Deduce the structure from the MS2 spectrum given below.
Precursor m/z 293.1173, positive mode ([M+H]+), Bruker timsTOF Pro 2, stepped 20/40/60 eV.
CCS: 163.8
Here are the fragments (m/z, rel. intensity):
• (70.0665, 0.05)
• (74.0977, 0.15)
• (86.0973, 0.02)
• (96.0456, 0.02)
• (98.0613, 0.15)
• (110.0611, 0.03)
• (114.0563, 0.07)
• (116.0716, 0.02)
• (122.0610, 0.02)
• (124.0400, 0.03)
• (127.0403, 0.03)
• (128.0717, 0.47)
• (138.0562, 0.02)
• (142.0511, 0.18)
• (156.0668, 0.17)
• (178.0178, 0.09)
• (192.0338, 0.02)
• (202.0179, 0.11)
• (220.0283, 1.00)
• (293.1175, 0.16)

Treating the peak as [M+H]+ leaves a neutral of 293.1173 - 1.0073 = 292.1100 Da.
Mass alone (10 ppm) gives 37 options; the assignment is C11H20N2O5S, error +2.5 ppm, RDBE 3.
Observed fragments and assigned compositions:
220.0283 C7H10NO5S+, loss of diethylamine (C4H11N)
202.0179 C7H8NO4S+, loss of C4H13NO
178.0178 C5H8NO4S+, loss of C6H13NO
156.0668 C7H10NO3+, loss of C4H11NO2S
142.0511 C6H8NO3+, loss of C5H13NO2S
128.0717 C6H10NO2+, loss of C5H11NO3S
114.0563 C5H8NO2+, loss of C6H13NO3S
98.0613 C5H8NO+, loss of C6H13NO4S
74.0977 C4H12N+, loss of C7H9NO5S
Which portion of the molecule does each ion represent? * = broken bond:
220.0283 *S(=O)(=O)CC(=O)N1CCC(C(=O)O)C1
202.0179 *C(=O)C1CCN(C(=O)CS(*)(=O)=O)C1
156.0668 *CC(=O)N1CCC(C(=O)O)C1
142.0511 *C(=O)N1CCC(C(=O)O)C1
Note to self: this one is C1CN(C(=O)CS(=O)(=O)N(CC)CC)CC1C(=O)O, C11H20N2O5S.
